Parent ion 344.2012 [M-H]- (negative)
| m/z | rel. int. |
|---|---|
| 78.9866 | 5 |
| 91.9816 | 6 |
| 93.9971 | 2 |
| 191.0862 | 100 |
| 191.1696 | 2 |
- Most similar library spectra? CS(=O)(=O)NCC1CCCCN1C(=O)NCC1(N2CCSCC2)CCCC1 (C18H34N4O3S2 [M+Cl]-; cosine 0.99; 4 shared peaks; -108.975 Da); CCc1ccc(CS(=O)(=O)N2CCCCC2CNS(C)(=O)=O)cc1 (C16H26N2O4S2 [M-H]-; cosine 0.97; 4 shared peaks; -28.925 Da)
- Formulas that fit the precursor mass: C16H31N3O3S (-0.4 ppm), C14H25F2N7O (-1.1 ppm), C16H28F5NO (-1.8 ppm), C21H28FNO2 (-5.6 ppm), C19H27N3O3 (+9.4 ppm); 25 CHNOPSFCl formulas within 10 ppm
- Empirical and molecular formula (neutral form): C16H31N3O3S
- Report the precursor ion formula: C16H30N3O3S-
- What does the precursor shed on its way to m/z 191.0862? C9H15NO
- SMILES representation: CS(=O)(=O)NCC1CCCCN1C(=O)NC1CCCCCCC1
- Chemical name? N-cyclooctyl-2-(methanesulfonamidomethyl)piperidine-1-carboxamide
- Instrument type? Bruker timsTOF Pro 2
- Collision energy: 40 eV
- Collision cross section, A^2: 185.7
